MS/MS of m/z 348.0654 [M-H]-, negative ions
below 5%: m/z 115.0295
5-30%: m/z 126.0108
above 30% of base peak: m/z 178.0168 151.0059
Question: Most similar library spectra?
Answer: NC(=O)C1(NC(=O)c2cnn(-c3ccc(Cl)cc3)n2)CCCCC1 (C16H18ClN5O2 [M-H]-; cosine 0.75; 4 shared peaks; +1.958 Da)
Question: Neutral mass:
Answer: 349.0730
Question: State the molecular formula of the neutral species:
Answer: C18H12ClN5O
Question: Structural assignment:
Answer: O=C(Nc1cccc2ncccc12)c1ncn(-c2ccc(Cl)cc2)n1
Question: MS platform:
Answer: Orbitrap ID-X
Question: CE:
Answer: 60% (normalized)
